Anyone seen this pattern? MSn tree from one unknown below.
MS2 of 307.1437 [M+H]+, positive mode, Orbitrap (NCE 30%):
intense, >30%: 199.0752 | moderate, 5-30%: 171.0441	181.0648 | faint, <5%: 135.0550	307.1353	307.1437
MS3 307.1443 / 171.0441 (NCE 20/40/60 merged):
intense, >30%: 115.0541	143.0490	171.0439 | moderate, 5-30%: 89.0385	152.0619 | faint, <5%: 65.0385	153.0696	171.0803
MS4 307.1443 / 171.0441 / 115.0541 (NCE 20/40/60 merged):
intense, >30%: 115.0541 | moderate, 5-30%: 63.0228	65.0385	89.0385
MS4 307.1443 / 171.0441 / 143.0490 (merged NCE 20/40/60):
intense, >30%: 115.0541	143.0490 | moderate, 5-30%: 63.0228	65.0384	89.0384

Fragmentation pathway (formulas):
C19H19N2O2+, minus C8H12N2 gives C11H7O2+, minus C2O2 gives C9H7+
C19H19N2O2+, minus C8H12N2 gives C11H7O2+, minus CO gives C10H7O+
formula	C19H18N2O2
smiles	CCOc1ccc2ccccc2c1C(=O)Nc1cc(C)ccn1
